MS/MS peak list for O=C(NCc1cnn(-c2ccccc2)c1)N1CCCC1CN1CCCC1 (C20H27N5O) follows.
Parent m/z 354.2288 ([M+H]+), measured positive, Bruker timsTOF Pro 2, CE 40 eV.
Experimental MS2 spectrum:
72.0815[0.02] [C4H10N+];84.0814[0.57] [C5H10N+];128.0502[0.03] [C9H6N+];130.0663[0.04];155.1553[0.20] [C9H19N2+];157.0771[1.00] [C10H9N2+];181.1343[0.05] [C10H17N2O+]
